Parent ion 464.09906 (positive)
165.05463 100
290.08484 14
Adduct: [M+H]+
Candidate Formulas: C14H19Cl2F4N7O2 (+1.0 ppm), C22H22FNO5S2 (-1.2 ppm), C27H23Cl2NS (-2.3 ppm); 178 CHNOPSFCl formulas within 5 ppm
Formula: C22H22FNO5S2
Fragments: 290.08484 C15H16NO3S+; 165.05463 C9H9O3+
Groups: amide; sulfone; methoxy; benzene ring; thiophene; aryl fluoride
Smiles: COc1ccc(C(=O)NCC(c2cccs2)S(=O)(=O)c2ccc(F)c(C)c2)c(OC)c1
Instrument: Orbitrap ID-X
Collision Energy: NCE 20
